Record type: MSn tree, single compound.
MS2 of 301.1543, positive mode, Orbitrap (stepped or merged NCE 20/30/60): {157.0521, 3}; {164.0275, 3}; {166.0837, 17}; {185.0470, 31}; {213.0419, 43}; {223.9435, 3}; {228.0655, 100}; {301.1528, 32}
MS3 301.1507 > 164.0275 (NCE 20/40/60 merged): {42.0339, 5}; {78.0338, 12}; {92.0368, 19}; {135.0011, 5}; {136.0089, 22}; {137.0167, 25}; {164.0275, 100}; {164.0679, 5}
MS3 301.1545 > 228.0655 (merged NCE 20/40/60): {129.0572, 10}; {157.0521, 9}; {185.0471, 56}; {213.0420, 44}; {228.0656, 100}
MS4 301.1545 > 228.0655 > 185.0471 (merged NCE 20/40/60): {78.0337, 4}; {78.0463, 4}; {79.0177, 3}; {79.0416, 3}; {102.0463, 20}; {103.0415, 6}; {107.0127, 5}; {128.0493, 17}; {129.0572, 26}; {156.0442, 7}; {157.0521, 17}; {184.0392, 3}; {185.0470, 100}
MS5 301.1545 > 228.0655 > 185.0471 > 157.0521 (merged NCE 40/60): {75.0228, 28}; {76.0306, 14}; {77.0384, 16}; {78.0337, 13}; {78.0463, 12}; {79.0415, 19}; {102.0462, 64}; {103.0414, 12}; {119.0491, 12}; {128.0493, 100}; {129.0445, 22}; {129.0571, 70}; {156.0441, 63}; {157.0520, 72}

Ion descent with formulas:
C17H21N2O3+ -(C4H11N)-> C13H10NO3+ -(C2H3O)-> C11H7NO2+ -(CO)-> C10H7NO+
1. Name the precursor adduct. [M+H]+
2. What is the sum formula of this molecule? C17H20N2O3
3. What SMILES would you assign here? C(C)N(CC)C(=O)c1cccnc1Oc1ccccc1OC
